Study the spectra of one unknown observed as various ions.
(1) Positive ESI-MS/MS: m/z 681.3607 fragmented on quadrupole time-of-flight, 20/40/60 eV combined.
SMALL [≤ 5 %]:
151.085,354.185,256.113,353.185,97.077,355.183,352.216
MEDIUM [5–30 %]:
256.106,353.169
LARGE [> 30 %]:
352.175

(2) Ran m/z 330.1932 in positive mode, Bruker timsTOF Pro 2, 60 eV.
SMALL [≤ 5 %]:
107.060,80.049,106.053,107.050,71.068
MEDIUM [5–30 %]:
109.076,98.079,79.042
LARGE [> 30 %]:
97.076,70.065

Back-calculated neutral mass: 329.1857 from 681.3607 as [2M+Na]+; 329.1859 from 330.1932 as [M+H]+.
Q: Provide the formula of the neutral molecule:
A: C17H23N5O2
Q: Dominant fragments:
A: from the [2M+Na]+ precursor, 352.175 C17H23N5NaO2+; 256.106 C12H15N3NaO2+; 151.085 C8H11N2O+
Q: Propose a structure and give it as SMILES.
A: C1CCN(C(=O)CCn2nc(C)cc2C)C1c1noc(C2CC2)n1
